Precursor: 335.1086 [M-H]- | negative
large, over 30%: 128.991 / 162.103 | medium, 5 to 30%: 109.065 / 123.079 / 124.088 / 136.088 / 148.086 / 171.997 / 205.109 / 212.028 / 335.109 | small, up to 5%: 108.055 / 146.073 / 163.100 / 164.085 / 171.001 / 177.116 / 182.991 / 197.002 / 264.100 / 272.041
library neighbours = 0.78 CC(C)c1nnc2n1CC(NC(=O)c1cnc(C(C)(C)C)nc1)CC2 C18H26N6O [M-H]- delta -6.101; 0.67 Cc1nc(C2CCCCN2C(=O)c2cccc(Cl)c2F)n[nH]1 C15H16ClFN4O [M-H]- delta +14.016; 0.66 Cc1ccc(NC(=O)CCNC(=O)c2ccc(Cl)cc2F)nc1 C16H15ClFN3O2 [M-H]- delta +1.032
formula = C16H18ClFN4O
fragments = 205.109 C10H13N4O-, 171.997 C7H4ClFNO-, 162.103 C9H12N3-, 148.086 C8H10N3-, 136.088 C7H10N3-, 128.991 C6H3ClF-, 124.088 C6H10N3-
rdbe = 9
smiles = N(C(=O)c1cc(F)cc(Cl)c1)C1CCc2nc(C(C)C)nn2C1
instrument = Bruker timsTOF Pro 2
collision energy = 40 eV
ccs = 185.7
